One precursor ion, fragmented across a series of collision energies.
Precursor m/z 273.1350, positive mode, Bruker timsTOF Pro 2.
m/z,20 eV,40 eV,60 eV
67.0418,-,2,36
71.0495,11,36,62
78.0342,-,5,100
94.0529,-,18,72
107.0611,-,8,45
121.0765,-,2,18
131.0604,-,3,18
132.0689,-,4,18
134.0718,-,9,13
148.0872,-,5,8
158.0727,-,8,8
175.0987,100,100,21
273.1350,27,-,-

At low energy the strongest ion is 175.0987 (C9H11N4+), but at high energy 78.0342 (C5H4N+) outgrows it.
Q: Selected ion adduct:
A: [M+H]+
Q: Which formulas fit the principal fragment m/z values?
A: 175.0987 C9H11N4+; 134.0718 C7H8N3+; 78.0342 C5H4N+; 71.0495 C4H7O+; 67.0418 C4H5N+
Q: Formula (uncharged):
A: C14H16N4O2
Q: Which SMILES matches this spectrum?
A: Cc1cc(NC(=O)C2CCCO2)n(-c2ccccn2)n1
